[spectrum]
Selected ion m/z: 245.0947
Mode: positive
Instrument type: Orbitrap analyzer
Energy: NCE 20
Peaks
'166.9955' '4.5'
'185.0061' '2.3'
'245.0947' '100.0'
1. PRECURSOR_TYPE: [M+H]+
2. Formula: C11H9FN6
